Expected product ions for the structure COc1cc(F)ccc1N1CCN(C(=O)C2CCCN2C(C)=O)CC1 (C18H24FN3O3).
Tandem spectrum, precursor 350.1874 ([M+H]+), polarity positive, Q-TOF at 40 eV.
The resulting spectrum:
large | 70.066 [C4H8N+] 112.076 [C6H10NO+]
medium | 140.071 211.125 [C11H16FN2O+]
small | 168.083 [C9H11FNO+]
